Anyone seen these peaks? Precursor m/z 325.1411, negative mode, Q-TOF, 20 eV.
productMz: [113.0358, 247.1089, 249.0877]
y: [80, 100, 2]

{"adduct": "[M+HCOO]-", "neutral_mass": "280.1423", "formula": "C14H20N2O4", "rdbe": "6", "smiles": "CN(CC(=O)NC(CO)Cc1ccccc1)C(=O)OC"}
